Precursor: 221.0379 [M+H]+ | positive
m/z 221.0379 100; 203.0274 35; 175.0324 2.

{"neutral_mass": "220.0306", "formula": "C10H8N2O2S", "groups": "carboxylic acid; benzene ring; thiazole", "smiles": "Nc1nc(C(=O)O)c(-c2ccccc2)s1", "instrument": "Orbitrap ID-X", "collision_energy": "NCE 20"}
